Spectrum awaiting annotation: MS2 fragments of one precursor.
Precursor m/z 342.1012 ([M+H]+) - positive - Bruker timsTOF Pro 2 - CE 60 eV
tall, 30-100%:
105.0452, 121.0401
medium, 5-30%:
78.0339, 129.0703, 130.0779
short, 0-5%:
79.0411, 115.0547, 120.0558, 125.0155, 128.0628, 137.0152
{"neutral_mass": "341.0931", "precursor_ion": "C18H17ClN3O2+", "fragments": "137.0152 C8H6Cl+, 130.0779 C10H10+, 129.0703 C10H9+, 125.0155 C7H6Cl+, 121.0401 C6H5N2O+, 105.0452 C6H5N2+, 79.0411 C5H5N+, 78.0339 C5H4N+", "diagnostic_ions": "125.0155 = chlorobenzyl", "formula": "C18H16ClN3O2", "rdbe": "12", "groups": "benzene ring; pyridine; aryl chloride", "smiles": "Clc1cccc(C2(c3nc(-c4cccnc4)no3)CCOCC2)c1"}
